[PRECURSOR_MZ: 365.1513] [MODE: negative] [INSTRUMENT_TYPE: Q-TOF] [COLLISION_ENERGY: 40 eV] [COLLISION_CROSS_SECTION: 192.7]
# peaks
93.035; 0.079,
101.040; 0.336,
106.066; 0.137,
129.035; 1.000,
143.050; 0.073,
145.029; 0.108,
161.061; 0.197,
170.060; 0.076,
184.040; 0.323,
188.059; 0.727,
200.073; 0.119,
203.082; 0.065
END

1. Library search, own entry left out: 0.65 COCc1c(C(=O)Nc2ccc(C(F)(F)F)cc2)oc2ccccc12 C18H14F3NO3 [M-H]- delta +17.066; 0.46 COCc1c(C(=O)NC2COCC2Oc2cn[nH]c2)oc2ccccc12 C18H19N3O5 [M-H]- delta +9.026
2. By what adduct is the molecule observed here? [M-H]-
3. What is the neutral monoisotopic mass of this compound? 366.1580
4. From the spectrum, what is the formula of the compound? C21H22N2O4
5. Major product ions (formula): 188.059 C10H8N2O2-; 184.040 C11H6NO2-; 161.061 C10H9O2-; 129.035 C9H5O-; 101.040 C8H5-
6. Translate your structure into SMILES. COCc1c(C(=O)N(C)CC(=O)Nc2ccc(C)cc2)oc2ccccc12
